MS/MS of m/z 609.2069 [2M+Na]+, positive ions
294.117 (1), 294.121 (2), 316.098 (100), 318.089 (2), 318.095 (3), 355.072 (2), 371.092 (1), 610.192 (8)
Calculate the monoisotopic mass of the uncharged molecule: 293.1086
What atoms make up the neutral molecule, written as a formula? C15H19NO3S
Which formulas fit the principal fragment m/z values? 316.098 C15H19NNaO3S+
MS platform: Bruker timsTOF Pro 2
Collision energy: 20 eV
CCS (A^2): 229.6
